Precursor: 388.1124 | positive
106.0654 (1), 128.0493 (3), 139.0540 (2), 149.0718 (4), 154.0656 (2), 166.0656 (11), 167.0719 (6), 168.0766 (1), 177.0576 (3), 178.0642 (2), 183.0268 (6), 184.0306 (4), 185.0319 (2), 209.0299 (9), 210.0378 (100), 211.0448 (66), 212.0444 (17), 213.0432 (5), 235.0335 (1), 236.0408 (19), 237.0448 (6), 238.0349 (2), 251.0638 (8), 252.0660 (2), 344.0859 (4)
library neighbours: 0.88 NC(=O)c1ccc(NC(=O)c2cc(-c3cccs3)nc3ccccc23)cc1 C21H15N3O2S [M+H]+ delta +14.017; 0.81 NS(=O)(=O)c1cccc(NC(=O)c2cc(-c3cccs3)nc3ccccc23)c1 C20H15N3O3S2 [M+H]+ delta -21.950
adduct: [M+H]+
candidate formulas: C14H19ClFN7OS (+1.8 ppm), C22H17N3O2S (+2.5 ppm), C9H19ClF5N7S (+5.1 ppm), C14H15F6N3O3 (+8.7 ppm), C13H24F2N3O2PS2 (+9.2 ppm); 143 CHNOPSFCl formulas within 10 ppm
formula: C22H17N3O2S
fragments: 236.0408 C14H8N2S+; 211.0448 C13H9NS+; 210.0378 C13H8NS+
groups: amide; benzene ring; pyridine; thiophene
smiles: CN(C(=O)c1cc(-c2cccs2)nc2ccccc12)c1ccc(C(N)=O)cc1
instrument: Bruker timsTOF Pro 2
collision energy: 60 eV
ccs: 190.4
